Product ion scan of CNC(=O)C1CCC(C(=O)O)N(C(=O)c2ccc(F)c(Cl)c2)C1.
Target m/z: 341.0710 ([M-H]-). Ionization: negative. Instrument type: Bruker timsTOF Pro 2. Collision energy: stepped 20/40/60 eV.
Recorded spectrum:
341.0706	100
297.0811	69
128.9912	13
112.0766	12
171.9971	10
261.1038	7
295.0655	6
240.0593	5
222.0493	4
202.0675	4
167.0830	3
218.0378	3
110.0613	3
204.0820	3
